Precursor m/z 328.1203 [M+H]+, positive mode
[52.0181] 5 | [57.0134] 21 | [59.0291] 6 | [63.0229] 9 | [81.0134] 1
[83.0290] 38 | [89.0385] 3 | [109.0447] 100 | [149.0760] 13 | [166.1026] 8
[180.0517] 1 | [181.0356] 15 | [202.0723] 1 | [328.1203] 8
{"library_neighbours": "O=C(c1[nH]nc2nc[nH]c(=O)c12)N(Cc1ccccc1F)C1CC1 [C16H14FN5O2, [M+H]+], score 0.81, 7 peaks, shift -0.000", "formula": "C16H14FN5O2", "precursor_ion": "C16H15FN5O2+", "fragments": "166.1026 C10H13FN+; 149.0760 C10H10F+; 109.0447 C7H6F+; 89.0385 C7H5+; 52.0181 C3H2N+", "diagnostic_ions": "109.0447 = fluorobenzyl", "groups": "amide; benzene ring; pyrazole; pyrimidine; aryl fluoride", "smiles": "O=C(c1[nH]nc2c(=O)[nH]cnc12)N(Cc1ccccc1F)C1CC1", "instrument": "Orbitrap ID-X, MSn scans merged into one pseudo-MS2", "collision_energy": "stepped or merged NCE 20/30/40/60"}
